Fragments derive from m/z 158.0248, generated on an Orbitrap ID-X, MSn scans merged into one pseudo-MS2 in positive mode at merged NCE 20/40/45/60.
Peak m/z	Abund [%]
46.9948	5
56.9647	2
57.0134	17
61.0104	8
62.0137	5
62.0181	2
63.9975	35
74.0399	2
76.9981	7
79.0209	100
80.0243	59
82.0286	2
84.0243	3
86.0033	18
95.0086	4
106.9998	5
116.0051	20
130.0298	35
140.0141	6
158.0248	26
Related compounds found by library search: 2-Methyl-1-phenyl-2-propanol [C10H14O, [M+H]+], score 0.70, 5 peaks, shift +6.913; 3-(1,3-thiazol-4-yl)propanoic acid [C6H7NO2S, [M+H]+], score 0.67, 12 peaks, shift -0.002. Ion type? [M+H]+. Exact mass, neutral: 157.0175. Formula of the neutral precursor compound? C6H4FNO3. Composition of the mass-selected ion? C6H5FNO3+. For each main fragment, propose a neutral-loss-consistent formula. 140.0141 C6H3FNO2+, 130.0298 C5H5FNO2+. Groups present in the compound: carboxylic acid, pyridine, aryl fluoride. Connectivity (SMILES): O=C(O)c1cc(F)c[nH]c1=O. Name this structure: 5-FLUORO-2-HYDROXYNICOTINIC ACID.
